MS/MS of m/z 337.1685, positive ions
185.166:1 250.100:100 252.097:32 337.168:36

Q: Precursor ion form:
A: [M+H]+
Q: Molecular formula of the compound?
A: C18H25ClN2O2
Q: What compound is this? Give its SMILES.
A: O=C(Cc1ccccc1Cl)N1CCCCC1CN1CCOCC1
Q: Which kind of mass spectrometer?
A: Bruker timsTOF Pro 2
Q: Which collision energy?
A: 20 eV
Q: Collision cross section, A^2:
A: 173.9
